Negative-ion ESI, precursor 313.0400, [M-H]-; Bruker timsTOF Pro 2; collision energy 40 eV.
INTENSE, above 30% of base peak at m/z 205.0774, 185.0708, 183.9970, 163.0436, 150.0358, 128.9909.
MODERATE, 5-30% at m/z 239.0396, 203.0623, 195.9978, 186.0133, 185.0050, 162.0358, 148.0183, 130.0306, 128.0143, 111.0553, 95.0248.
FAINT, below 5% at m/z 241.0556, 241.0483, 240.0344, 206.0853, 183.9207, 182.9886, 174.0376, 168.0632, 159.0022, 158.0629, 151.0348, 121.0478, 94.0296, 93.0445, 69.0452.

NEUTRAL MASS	314.0470
CANDIDATE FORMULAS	C13H12ClFN2O4 (+1.0 ppm), C9H16ClF4O3P (+3.5 ppm), C8H15ClN4O5S (+6.7 ppm), C14H10F4N2S (-8.9 ppm), C9H16FN2O5PS (-9.2 ppm); 81 CHNOPSFCl formulas within 10 ppm
FORMULA	C13H12ClFN2O4
FRAGMENTS	239.0396 C11H9ClFN2O-; 205.0774 C11H10FN2O-; 203.0623 C11H8FN2O-; 186.0133 C8H6ClFNO-; 185.0708 C11H9N2O-; 183.9970 C8H4ClFNO-; 150.0358 C8H5FNO-; 128.9909 C6H3ClF-
GROUPS	carboxylic acid, amide, benzene ring, piperazine, aryl fluoride, aryl chloride
SMILES	O=C(O)C(=O)N1CCN(C(=O)c2ccc(F)c(Cl)c2)CC1
